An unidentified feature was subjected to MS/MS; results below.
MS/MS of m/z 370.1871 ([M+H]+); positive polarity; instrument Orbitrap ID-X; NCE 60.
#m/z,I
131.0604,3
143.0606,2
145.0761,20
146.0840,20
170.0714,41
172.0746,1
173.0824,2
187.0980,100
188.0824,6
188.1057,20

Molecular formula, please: C19H23N5O3
Substructure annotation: methoxy; aniline nitrogen; benzene ring; pyrimidine
Putative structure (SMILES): COc1cc(NCc2ccc3nc(N)nc(N)c3c2C)cc(OC)c1OC
Name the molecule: trimetrexate
